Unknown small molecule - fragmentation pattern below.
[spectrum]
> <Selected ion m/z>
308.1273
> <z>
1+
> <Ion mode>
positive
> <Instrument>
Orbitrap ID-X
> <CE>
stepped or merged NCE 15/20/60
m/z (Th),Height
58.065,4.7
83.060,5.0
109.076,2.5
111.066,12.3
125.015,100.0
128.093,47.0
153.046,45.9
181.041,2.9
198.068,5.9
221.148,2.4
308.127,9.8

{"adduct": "[M+H]+", "precursor_ion": "C14H19ClN5O+", "fragments": "198.068 C10H13ClNO+, 153.046 C9H10Cl+, 128.093 C4H10N5+, 125.015 C7H6Cl+, 111.066 C4H7N4+, 58.065 C3H8N+", "formula": "C14H18ClN5O", "rdbe": "8", "groups": "amide, benzene ring, aryl chloride", "smiles": "CC(Cc1ccccc1Cl)C(=O)NC(C)(C)c1nn[nH]n1"}
